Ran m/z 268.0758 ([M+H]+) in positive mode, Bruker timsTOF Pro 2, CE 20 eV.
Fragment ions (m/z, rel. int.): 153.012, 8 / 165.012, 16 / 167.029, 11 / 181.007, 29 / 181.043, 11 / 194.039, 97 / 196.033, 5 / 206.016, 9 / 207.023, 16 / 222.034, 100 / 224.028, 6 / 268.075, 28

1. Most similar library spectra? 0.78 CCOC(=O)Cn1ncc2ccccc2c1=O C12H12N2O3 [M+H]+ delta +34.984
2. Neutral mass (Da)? 267.0678
3. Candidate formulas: C11H13N3O3S (+2.9 ppm), C6H14ClN7OS (+6.1 ppm), C8H11F2N3O5 (+6.9 ppm), C11H16ClF2NS (+9.4 ppm); 29 CHNOPSFCl formulas within 10 ppm
4. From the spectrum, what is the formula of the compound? C11H13N3O3S
5. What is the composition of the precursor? C11H14N3O3S+
6. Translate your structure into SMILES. CCONC(=O)c1sc2ncn(C)c(=O)c2c1C
